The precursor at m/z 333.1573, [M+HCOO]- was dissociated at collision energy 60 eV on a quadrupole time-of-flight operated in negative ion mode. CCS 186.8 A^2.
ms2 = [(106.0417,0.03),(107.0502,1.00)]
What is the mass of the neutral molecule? 288.1586. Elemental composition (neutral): C15H20N4O2. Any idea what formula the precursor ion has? C16H21N4O4-. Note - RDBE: 8. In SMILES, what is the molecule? Cc1ccccc1OC(C)CNC(=O)Nc1cnn(C)c1.
